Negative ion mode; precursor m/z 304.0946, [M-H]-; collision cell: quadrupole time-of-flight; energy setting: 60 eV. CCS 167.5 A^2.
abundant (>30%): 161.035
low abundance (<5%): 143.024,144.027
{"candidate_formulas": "C14H15N3O5 (+2.3 ppm), C11H22ClF2NO2S (-3.0 ppm), C13H20ClNO5 (-3.7 ppm), C9H16ClN7O3 (+5.1 ppm), C14H24ClNS2 (-6.5 ppm); 44 CHNOPSFCl formulas within 10 ppm", "formula": "C14H15N3O5", "groups": "ester; amide; benzene ring; pyrimidine", "smiles": "CC(OC(=O)CCn1c(=O)[nH]c(=O)c2ccccc21)C(N)=O"}
